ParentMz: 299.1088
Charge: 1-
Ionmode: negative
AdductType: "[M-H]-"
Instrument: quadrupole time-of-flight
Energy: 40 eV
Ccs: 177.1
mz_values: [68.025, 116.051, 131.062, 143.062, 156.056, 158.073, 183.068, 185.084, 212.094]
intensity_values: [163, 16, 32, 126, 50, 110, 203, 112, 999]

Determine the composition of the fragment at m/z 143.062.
C9H7N2-
MolecularFormula:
C14H16N6S
What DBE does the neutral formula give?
10
Chemical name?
3-ethyl-N-({3-[(1H-1,2,4-triazol-1-yl)methyl]phenyl}methyl)-1,2,4-thiadiazol-5-amine
Structure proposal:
CCc1nsc(NCc2cccc(Cn3cncn3)c2)n1
